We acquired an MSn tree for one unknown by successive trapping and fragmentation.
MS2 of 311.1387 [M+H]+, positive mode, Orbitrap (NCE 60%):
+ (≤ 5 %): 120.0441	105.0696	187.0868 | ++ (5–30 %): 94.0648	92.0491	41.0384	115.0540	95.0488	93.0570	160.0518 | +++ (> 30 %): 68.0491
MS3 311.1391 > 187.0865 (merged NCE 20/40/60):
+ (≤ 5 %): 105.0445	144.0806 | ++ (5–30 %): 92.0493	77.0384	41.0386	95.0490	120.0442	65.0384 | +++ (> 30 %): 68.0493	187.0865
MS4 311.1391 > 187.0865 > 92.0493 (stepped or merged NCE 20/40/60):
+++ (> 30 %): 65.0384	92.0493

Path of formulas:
C18H19N2O3+ -(C7H8O2)-> C11H11N2O+ -(C5H5NO)-> C6H6N+
Question: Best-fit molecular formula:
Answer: C18H18N2O3
Question: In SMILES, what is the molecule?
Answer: COc1ccccc1OCC#CCNC(=O)Nc1ccccc1
